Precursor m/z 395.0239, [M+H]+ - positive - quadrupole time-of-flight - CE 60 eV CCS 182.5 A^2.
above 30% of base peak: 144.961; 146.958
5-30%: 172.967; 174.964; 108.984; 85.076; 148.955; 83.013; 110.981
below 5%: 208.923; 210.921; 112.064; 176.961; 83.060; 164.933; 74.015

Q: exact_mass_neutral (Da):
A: 394.0157
Q: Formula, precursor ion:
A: C14H17Cl2N2O5S+
Q: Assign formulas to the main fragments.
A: 208.923 C6H3Cl2O2S+; 144.961 C6H3Cl2+; 108.984 C6H2Cl+; 85.076 C4H9N2+; 83.013 C4H3O2+
Q: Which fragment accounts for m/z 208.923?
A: C6H3Cl2O2S+
Q: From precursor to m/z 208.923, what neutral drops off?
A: C8H14N2O3
Q: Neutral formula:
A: C14H16Cl2N2O5S
Q: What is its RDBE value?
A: 7
Q: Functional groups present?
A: carboxylic acid, amide, sulfonamide, benzene ring, piperazine, aryl chloride
Q: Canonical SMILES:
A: CC(C(=O)O)C(=O)N1CCN(S(=O)(=O)c2cc(Cl)ccc2Cl)CC1
